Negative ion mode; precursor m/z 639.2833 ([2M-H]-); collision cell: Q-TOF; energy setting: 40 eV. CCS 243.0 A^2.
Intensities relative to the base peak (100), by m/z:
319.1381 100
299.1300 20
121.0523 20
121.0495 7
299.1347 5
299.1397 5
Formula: C16H18F2N4O
Fragments: 319.1381 C16H17F2N4O-, 121.0523 C5H5N4-
Groups: amide; benzene ring; aryl fluoride
Smiles: n1c[nH]c(CCC(=O)NC2(c3ccc(F)cc3F)CCCC2)n1
